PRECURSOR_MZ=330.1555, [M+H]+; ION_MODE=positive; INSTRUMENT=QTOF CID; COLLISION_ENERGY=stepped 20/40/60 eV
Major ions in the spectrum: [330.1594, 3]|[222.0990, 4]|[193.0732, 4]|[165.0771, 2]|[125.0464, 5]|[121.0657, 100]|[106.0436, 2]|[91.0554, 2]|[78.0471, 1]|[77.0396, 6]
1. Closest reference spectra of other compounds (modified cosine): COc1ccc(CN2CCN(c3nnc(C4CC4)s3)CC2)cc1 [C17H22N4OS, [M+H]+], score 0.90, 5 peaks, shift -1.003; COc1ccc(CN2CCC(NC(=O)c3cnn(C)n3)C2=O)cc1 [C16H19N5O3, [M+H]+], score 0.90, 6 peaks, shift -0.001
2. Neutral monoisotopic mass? 329.1488
3. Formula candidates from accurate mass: C14H21F2N5S (-1.1 ppm), C16H19N5O3 (-1.7 ppm), C15H23NO7 (+2.3 ppm), C13H28FNO3S2 (-3.8 ppm), C11H25ClFN5OS (+9.1 ppm); 41 CHNOPSFCl formulas within 10 ppm
4. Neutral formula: C16H19N5O3
5. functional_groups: amide, lactam, methoxy, benzene ring
6. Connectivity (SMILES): COc1ccc(CN2CC(C(=O)Nc3nncn3C)CC2=O)cc1
